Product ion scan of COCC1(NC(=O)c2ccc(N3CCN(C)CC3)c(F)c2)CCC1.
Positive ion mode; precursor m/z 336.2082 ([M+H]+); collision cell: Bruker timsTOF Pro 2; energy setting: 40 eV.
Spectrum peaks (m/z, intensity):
1) MZ:85.0765, I:29, annotation:C4H9N2+
2) MZ:137.0638, I:60, annotation:C8H8FN+
3) MZ:138.0712, I:26, annotation:C8H9FN+
4) MZ:164.0508, I:100, annotation:C9H7FNO+
5) MZ:181.0772, I:16, annotation:C9H10FN2O+
6) MZ:195.1293, I:15, annotation:C11H16FN2+
7) MZ:219.0930, I:14, annotation:C12H12FN2O+
8) MZ:221.1088, I:70, annotation:C12H14FN2O+
9) MZ:247.1246, I:11, annotation:C14H16FN2O+
10) MZ:251.1193, I:85, annotation:C13H16FN2O2+
11) MZ:263.1195, I:12, annotation:C14H16FN2O2+
12) MZ:279.1505, I:63, annotation:C15H20FN2O2+
13) MZ:291.1494, I:21, annotation:C16H20FN2O2+
14) MZ:308.1769, I:48, annotation:C16H23FN3O2+
15) MZ:334.1927, I:14
16) MZ:336.2081, I:59, annotation:C18H27FN3O2+
Collision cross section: 196.9
